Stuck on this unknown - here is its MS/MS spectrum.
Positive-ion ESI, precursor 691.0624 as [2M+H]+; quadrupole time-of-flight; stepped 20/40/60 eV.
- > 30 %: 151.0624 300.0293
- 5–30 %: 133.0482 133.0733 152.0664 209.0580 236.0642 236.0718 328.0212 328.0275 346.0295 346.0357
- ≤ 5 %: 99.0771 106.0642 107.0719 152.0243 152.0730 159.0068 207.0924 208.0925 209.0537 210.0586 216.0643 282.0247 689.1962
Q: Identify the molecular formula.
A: C14H10F3NO4S
Q: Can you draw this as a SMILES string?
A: O=C(O)Cc1cccc(NS(=O)(=O)c2c(F)cc(F)cc2F)c1
